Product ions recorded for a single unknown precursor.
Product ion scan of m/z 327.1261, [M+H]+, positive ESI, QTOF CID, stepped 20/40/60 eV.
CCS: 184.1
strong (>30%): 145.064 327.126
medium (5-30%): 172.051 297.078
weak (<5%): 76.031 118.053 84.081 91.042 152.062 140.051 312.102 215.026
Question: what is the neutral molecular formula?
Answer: C17H15FN4O2
Question: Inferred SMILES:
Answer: COc1ccc(N(C)C(=O)c2ccc(-n3cnnc3)cc2)cc1F
Question: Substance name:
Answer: N-(3-fluoro-4-methoxyphenyl)-N-methyl-4-(4H-1,2,4-triazol-4-yl)benzamide
